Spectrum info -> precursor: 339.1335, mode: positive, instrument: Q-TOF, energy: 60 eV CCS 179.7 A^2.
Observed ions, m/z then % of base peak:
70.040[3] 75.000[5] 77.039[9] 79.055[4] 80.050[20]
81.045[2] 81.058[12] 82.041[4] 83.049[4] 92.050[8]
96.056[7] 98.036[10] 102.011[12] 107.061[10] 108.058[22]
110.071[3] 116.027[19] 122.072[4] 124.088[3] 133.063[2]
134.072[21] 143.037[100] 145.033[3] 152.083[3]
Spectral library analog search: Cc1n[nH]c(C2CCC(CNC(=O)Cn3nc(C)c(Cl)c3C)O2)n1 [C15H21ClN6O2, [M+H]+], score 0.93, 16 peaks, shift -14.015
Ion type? [M+H]+
What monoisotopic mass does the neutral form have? 338.1258
Molecular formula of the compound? C14H19ClN6O2
Main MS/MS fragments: 143.037 C6H8ClN2+; 134.072 C7H8N3+; 98.036 C3H4N3O+; 81.058 C5H7N+; 80.050 C5H6N+
For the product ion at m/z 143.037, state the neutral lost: C8H12N4O2
Substructures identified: amide, pyrazole, aryl chloride
Which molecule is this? 2-(4-chloro-3,5-dimethyl-1H-pyrazol-1-yl)-N-{[(2R,5S)-5-(1H-1,2,4-triazol-5-yl)oxolan-2-yl]methyl}acetamide
SMILES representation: Cc1nn(CC(=O)NCC2CCC(c3ncn[nH]3)O2)c(C)c1Cl
